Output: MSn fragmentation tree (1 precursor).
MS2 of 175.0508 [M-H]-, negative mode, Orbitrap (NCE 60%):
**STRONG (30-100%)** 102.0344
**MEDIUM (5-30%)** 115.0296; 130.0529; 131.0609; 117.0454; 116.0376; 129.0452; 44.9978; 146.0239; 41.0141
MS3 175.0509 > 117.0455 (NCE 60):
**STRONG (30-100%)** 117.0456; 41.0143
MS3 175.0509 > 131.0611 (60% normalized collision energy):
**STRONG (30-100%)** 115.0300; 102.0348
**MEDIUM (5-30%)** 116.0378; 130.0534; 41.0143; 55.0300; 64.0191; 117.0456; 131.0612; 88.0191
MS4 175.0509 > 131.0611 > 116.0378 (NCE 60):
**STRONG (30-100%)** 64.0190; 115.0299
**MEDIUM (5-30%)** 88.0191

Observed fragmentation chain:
C9H7N2O2- -(C2H2O2)-> C7H5N2-
C9H7N2O2- -(CO2)-> C8H7N2- -(CH3)-> C7H4N2-
Formula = C9H8N2O2
Smiles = C(C(=O)O)n1ncc2ccccc21
